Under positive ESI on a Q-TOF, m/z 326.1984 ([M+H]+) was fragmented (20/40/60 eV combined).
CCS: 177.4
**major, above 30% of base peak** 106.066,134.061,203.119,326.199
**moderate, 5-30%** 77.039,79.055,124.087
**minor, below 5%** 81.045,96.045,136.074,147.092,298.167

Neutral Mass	325.1903
Precursor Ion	C18H24N5O+
Fragments	203.119 C12H15N2O+, 134.061 C8H8NO+, 106.066 C7H8N+, 79.055 C6H7+, 77.039 C6H5+
Formula	C18H23N5O
Rdbe	10
Groups	amide, tertiary amine, pyridine, pyrrolidine, pyrimidine
Smiles	Cc1ccc(C(=O)N2CCC(N(C)Cc3ncccn3)C2)c(C)n1
